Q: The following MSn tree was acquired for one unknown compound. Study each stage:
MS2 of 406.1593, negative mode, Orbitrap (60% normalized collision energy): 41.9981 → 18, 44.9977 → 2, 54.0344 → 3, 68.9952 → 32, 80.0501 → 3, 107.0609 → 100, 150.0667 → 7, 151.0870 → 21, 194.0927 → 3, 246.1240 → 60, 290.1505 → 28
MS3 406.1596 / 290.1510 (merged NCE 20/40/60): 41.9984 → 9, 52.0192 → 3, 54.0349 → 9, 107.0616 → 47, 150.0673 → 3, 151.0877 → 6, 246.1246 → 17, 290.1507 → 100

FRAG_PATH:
C17H23F3N3O5-, minus C2H3F3O2 gives C15H20N3O3-
1. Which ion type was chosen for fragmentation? [M+HCOO]-
2. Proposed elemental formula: C16H22F3N3O3
3. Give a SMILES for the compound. CC1Cc2c(C(=O)NC3CCC(O)(C(F)(F)F)CC3)n[nH]c2C(C)O1
